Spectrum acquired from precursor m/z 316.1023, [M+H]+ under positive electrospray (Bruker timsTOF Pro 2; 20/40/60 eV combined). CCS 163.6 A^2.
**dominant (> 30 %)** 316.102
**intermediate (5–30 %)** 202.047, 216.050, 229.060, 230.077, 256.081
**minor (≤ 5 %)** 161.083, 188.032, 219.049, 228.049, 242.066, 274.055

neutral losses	C4H8O2 (C4H8O2) to 228.049
formula	C12H12F3N5O2
smiles	COC(=O)C1CCCN1c1cc(C(F)(F)F)nc2ncnn12
